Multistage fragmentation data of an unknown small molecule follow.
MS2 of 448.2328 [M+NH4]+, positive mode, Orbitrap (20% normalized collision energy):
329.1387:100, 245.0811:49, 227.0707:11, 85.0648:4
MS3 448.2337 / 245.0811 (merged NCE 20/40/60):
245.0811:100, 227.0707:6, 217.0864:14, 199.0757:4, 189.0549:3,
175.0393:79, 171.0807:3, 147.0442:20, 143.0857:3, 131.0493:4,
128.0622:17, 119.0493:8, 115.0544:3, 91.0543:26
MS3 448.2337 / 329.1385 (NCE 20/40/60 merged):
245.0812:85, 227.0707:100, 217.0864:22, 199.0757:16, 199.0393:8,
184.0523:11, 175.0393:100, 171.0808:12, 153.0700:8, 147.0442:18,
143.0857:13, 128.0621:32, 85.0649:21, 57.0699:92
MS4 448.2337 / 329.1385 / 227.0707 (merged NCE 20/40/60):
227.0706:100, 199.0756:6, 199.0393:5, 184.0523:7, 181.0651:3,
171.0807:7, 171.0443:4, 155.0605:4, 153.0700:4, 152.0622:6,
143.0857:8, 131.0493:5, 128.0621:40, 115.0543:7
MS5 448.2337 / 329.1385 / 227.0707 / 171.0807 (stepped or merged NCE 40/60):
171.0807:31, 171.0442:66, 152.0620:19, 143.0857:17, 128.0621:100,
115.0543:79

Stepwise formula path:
C24H34NO7+, minus C10H21NO3 gives C14H13O4+
C24H34NO7+, minus C5H13NO2 gives C19H21O5+, minus C5H10O2 gives C14H11O3+, minus C2O2 gives C12H11O+
Question: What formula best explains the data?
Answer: C24H30O7
Question: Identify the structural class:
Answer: Pyranocoumarins
Question: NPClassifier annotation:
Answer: Shikimates and Phenylpropanoids > Coumarins
Question: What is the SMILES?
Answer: CC(C)CC(=O)OC1c2c(ccc3ccc(=O)oc23)OC(C)(C)C1OC(=O)CC(C)C
Question: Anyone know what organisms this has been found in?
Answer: Glehnia littoralis
